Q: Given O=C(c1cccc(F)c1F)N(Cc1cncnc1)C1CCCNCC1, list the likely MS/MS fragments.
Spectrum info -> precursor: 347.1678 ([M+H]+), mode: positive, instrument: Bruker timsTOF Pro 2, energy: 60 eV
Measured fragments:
<mz>69.071 79.055 81.071 98.097 113.021 141.014 141.027 174.071</mz>
<ab>0.10 0.13 0.13 1.00 0.25 0.45 0.14 0.04</ab>
